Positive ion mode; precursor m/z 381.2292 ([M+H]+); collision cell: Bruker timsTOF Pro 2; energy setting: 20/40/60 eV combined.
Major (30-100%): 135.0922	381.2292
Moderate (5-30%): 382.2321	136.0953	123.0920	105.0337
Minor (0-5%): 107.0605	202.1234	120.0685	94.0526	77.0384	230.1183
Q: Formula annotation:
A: C22H28N4O2
Q: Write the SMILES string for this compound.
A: CC1(C(=O)NCc2cnc3n2CCCC3)CCCN(C(=O)c2ccccc2)C1
